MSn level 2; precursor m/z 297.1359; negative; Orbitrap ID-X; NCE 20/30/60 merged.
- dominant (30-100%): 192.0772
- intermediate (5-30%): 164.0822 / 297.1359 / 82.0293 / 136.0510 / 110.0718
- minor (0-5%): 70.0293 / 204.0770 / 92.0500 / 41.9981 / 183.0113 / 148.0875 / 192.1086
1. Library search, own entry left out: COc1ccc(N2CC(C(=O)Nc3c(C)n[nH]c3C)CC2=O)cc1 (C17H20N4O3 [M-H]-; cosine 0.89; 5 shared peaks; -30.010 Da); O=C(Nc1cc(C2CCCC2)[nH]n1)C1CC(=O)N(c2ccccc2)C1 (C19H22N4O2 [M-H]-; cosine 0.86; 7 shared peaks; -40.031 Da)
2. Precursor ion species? [M-H]-
3. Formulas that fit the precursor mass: C16H18N4O2 (+0.7 ppm), C13H27FO2S2 (-1.6 ppm), C13H22ClF3N2 (+2.7 ppm), C8H22N6O4S (+2.9 ppm), C11H19ClN8 (+3.5 ppm); 13 CHNOPSFCl formulas within 5 ppm
4. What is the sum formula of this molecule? C16H18N4O2
5. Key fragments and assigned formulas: 192.0772 C9H10N3O2-; 164.0822 C8H10N3O-; 82.0293 C4H4NO-
6. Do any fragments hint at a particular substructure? 41.9981 = cyanate
7. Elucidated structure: Cc1n[nH]c(C)c1NC(=O)C1CC(=O)N(c2ccccc2)C1
